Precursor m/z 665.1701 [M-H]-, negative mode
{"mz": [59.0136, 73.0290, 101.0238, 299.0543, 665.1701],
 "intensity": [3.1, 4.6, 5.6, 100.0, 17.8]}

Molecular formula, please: C30H34O17. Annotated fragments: 299.0543 C16H11O6-; 101.0238 C4H5O3-; 73.0290 C3H5O2-; 59.0136 C2H3O2-. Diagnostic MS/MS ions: 59.0136 = acetate or sugar cross-ring ion. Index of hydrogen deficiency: 14. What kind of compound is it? Flavonoid glycosides. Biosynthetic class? Shikimates and Phenylpropanoids / Flavonoids. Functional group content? ester; phenol; alcohol; methoxy; glycoside; benzene ring. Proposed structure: COc1ccc(-c2cc(=O)c3c(O)cc(OC4OC(CO)C(O)C(O)C4OC4OC(COC(C)=O)C(O)C(O)C4O)c(O)c3o2)cc1. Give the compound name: 7-[2-O-(6-O-Acetyl-beta-D-allopyranosyl)-beta-D-glucopyranosyloxy]-5,8-dihydroxy-4'-methoxyflavone. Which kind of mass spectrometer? Orbitrap ID-X. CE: NCE 20.
